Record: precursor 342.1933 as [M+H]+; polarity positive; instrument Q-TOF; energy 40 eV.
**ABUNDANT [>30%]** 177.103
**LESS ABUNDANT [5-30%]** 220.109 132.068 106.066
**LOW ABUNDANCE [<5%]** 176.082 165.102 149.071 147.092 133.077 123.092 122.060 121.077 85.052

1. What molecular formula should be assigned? C18H23N5O2
2. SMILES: CC(NC(=O)NCc1ccc(N2CCOCC2)nc1)c1ccccn1
